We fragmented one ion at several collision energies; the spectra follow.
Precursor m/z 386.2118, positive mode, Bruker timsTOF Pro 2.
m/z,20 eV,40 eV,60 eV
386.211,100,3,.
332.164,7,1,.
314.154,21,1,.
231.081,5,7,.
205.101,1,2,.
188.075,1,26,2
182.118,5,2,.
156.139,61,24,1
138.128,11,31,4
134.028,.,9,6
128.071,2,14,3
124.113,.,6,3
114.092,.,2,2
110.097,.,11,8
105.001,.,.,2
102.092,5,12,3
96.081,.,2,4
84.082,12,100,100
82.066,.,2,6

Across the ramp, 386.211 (C18H32N3O4S+) is the base peak at the low end and 84.082 (C5H10N+) at the high end.
{"adduct": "[M+H]+", "fragments": "314.154 C14H24N3O3S+, 188.075 C8H14NO2S+, 156.139 C9H18NO+, 138.128 C9H16N+, 128.071 C6H10NO2+, 110.097 C7H12N+, 102.092 C5H12NO+, 84.082 C5H10N+", "formula": "C18H31N3O4S", "smiles": "O=C(NC1CCCN(S(=O)(=O)C2CC2)C1)N1CCCC(OC2CCC2)C1"}
